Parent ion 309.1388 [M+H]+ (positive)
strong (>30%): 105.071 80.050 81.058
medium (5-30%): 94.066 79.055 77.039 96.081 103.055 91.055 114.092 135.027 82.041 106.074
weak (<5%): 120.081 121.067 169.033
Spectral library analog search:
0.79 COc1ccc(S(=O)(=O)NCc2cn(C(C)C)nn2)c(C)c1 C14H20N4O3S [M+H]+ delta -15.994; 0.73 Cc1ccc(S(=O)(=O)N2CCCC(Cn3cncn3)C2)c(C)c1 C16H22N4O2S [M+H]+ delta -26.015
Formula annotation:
C14H20N4O2S
What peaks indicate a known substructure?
91.055 = benzyl/tropylium, 77.039 = phenyl
functional_groups:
sulfonamide, benzene ring
Annotated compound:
2-ethyl-N-{[1-(propan-2-yl)-1H-1,2,3-triazol-4-yl]methyl}benzene-1-sulfonamide
SMILES:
CCc1ccccc1S(=O)(=O)NCc1cn(C(C)C)nn1
Which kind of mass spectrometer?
Bruker timsTOF Pro 2
CE:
40 eV
Collision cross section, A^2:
173.8
